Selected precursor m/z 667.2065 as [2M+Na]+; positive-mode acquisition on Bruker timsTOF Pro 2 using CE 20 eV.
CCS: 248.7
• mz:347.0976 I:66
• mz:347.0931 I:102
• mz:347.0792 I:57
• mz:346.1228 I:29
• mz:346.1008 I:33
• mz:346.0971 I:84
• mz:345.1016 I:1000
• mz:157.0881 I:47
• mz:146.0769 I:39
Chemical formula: C14H18N4O3S
